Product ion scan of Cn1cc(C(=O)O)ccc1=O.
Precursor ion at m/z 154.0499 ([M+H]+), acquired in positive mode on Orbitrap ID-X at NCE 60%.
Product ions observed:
big peaks (> 30 %): m/z 53.038 67.041 80.049 96.044 110.060 126.055
